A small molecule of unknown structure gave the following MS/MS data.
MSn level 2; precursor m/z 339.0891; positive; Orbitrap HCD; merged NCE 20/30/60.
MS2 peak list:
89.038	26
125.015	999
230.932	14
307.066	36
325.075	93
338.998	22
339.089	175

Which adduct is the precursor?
[M+H]+
Mass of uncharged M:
338.0822
Formula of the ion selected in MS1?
C19H16ClN2O2+
Assign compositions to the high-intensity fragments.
325.075 C18H14ClN2O2+; 125.015 C7H6Cl+
The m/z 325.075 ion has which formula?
C18H14ClN2O2+
To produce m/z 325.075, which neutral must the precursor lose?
CH2
Are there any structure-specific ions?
125.015 = chlorobenzyl
Best-fit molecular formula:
C19H15ClN2O2
Double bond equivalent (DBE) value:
13
Functional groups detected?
ester; methoxy; benzene ring; pyrazole; aryl chloride
Annotated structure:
COC(=O)c1nn(Cc2ccc(Cl)cc2)c2c1Cc1ccccc1-2
